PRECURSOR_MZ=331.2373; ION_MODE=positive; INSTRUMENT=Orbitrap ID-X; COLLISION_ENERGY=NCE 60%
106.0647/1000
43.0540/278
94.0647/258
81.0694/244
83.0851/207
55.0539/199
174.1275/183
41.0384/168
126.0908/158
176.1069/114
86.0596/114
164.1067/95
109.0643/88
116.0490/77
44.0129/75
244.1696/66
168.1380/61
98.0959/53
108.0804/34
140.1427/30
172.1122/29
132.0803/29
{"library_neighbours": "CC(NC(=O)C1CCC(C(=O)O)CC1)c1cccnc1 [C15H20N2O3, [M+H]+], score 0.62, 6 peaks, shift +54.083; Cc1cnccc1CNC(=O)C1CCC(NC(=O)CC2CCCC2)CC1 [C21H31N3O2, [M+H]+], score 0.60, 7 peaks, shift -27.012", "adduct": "[M+H]+", "formula": "C20H30N2O2", "precursor_ion": "C20H31N2O2+", "smiles": "CC(C)NC(=O)C1(c2ccc(NC(=O)C(C)C)cc2)CCCCC1"}
